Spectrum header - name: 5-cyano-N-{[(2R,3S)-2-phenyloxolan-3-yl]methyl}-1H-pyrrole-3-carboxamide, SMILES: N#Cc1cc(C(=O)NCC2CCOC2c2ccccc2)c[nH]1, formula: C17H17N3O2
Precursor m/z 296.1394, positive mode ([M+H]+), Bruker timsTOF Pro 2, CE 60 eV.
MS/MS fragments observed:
64.0185 3 C4H2N+
91.0291 27 C5H3N2+
91.0543 5 C7H7+
115.0545 8 C9H7+
119.0244 100 C6H3N2O+
127.0538 7 C10H7+
128.0621 31 C10H8+
